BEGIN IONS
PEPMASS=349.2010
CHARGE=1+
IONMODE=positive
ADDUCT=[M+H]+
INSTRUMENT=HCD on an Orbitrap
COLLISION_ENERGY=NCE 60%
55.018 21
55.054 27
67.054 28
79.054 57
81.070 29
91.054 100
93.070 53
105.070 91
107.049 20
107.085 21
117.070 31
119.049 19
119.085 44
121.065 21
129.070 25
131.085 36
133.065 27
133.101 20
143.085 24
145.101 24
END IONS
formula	C20H28O5
smiles	CCC=CCC1C(=O)C=CC1(CCCCC1CCC(=O)O1)OC(C)=O
